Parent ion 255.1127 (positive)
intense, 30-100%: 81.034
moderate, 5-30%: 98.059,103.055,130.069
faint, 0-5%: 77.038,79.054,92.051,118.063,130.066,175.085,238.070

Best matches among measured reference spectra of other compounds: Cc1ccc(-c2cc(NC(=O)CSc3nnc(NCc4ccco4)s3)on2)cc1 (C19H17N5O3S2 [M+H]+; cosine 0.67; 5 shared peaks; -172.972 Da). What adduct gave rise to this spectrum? [M+H]+. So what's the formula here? C15H14N2O2. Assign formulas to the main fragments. 175.085 C10H11N2O+; 98.059 C5H8NO+; 81.034 C5H5O+; 79.054 C6H7+; 77.038 C6H5+. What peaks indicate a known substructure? 77.038 = phenyl. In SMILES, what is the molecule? N#Cc1ccc(CCC(=O)NCc2ccco2)cc1. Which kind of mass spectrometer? Bruker timsTOF Pro 2. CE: stepped 20/40/60 eV. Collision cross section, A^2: 159.4.
